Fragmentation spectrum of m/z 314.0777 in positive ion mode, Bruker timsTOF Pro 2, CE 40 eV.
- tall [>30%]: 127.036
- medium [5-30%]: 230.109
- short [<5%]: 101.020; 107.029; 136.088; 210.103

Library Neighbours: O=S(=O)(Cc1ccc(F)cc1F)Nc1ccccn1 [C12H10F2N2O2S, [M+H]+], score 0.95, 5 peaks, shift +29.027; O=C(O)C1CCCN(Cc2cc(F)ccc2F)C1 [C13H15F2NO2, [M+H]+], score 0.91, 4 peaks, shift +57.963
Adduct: [M+H]+
Formula: C13H13F2N3O2S
Smiles: Cc1cc(C)nc(NS(=O)(=O)Cc2ccc(F)cc2F)n1
